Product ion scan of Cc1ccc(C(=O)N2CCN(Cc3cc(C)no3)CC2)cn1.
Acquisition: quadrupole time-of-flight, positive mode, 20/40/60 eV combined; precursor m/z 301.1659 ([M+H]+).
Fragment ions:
Product m/z	int	Annotation
120.0446	100	C7H6NO+
301.1663	68	C16H21N4O2+
92.0495	60	C6H6N+
218.1294	22	C12H16N3O+
122.0600	9	C7H8NO+
163.0870	6	C9H11N2O+
65.0380	5	C5H5+
180.1137	4	C9H14N3O+
244.1084	4
96.0442	4	C5H6NO+
258.1244	3	C14H16N3O2+
94.0636	3	C6H8N+
